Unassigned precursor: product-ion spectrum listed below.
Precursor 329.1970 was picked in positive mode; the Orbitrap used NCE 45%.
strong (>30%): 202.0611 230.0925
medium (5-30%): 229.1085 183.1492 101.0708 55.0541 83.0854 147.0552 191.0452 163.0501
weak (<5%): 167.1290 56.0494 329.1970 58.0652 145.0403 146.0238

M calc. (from [M+H]+): 329.1970 - 1.0073 = 328.1897 Da
My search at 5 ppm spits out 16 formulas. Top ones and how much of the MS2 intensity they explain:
C18H24N4O2 -0.6 ppm, 97%
C9H26FN8O2P -1.0 ppm, 83%
C10H28N6O4S +1.4 ppm, 26%
C10H26ClFN8O -1.5 ppm, 83%
C11H21FN10O +4.1 ppm, 38%
Most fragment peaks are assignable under C18H24N4O2, so it is kept (-0.6 ppm, RDBE 9).
So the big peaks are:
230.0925 C12H12N3O2+, loss of C6H13N
229.1085 C12H13N4O+, loss of C6H12O
202.0611 C10H8N3O2+, loss of C8H17N
183.1492 C10H19N2O+, loss of C8H6N2O
101.0708 C4H9N2O+, loss of C14H16N2O
Interpreted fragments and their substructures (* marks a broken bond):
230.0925 *CCCNC(=O)c1nc(=O)c2ccccc2[nH]1
202.0611 *CNC(=O)c1nc(=O)c2ccccc2[nH]1
183.1492 *C(=O)NCCCNC1CCCCC1
101.0708 *NCCCNC(*)=O
Assigned: N-[3-(cyclohexylamino)propyl]-4-oxo-3,4-dihydroquinazoline-2-carboxamide / C18H24N4O2 / O=C(NCCCNC1CCCCC1)c1nc(=O)c2ccccc2[nH]1
